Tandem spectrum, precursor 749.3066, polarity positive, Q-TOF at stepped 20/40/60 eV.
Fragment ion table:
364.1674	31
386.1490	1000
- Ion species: [2M+Na]+
- What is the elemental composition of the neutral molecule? C21H21N3O3
